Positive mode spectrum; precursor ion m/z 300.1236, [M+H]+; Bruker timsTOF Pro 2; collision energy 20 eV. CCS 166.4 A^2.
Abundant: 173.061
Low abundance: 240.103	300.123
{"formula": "C17H17NO4", "fragments": "173.061 C11H9O2+", "smiles": "C#CCC(NC(=O)c1coc2ccc(CC)cc12)C(=O)OC", "name": "methyl 2-[(5-ethyl-1-benzofuran-3-yl)formamido]pent-4-ynoate"}
